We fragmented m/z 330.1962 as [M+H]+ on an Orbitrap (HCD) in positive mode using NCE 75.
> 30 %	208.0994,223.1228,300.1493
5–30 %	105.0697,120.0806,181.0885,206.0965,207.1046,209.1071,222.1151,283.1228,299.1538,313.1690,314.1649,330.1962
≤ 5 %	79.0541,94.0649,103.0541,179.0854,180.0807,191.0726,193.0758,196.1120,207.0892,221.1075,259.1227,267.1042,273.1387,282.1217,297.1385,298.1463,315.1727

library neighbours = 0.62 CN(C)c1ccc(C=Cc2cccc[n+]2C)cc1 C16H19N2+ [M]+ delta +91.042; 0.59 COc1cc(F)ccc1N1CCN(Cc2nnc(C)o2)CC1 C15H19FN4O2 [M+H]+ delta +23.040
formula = C22H23N3
fragments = 300.1493 C20H18N3+; 299.1538 C21H19N2+; 223.1228 C15H15N2+; 208.0994 C14H12N2+; 120.0806 C8H10N+
groups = aniline nitrogen, benzene ring
smiles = CC1=CC(=C(c2ccc(N)c(C)c2)c2ccc(N)c(C)c2)C=CC1=N
name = new fuchsin free base
